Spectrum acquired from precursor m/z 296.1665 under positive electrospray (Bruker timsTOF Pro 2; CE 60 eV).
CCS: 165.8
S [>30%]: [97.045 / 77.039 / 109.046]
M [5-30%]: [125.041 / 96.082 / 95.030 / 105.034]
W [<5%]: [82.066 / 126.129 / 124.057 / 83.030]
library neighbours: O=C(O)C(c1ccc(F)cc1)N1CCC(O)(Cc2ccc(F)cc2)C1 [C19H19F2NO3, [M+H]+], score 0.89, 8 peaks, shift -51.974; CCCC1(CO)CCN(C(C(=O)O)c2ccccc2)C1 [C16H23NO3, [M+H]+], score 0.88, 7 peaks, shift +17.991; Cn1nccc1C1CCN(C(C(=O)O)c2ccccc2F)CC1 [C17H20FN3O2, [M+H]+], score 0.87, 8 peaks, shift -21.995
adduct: [M+H]+
candidate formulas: C11H26ClN5S (-1.8 ppm), C16H22FNO3 (+2.9 ppm), C16H25NO2S (-4.7 ppm); 18 CHNOPSFCl formulas within 10 ppm
formula: C16H22FNO3
fragments: 126.129 C8H16N+; 125.041 C7H6FO+; 109.046 C7H6F+; 97.045 C6H6F+; 96.082 C6H10N+; 95.030 C6H4F+; 82.066 C5H8N+
diagnostic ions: 109.046 = fluorobenzyl
smiles: C(O)C1(CCC)CCN(C(C(=O)O)c2ccccc2F)C1
